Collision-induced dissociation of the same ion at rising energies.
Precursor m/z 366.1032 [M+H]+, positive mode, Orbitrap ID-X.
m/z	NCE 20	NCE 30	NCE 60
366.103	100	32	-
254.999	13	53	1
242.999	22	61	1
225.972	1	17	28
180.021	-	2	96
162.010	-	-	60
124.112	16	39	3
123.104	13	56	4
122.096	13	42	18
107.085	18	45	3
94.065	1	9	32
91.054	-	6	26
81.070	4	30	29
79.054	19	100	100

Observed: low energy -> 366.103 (C17H21ClN3O2S+) base peak; high energy -> 79.054 (C6H7+) base peak.
Major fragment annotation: 254.999 C10H8ClN2O2S+, 242.999 C9H8ClN2O2S+, 225.972 C9H5ClNO2S+, 162.010 C9H5ClN+, 124.112 C8H14N+, 123.104 C8H13N+, 122.096 C8H12N+, 107.085 C8H11+
Deduce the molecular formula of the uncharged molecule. C17H20ClN3O2S
Predicted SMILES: NCC1CN(S(=O)(=O)c2cccc3c(Cl)ccnc23)C2(CCC2)C1
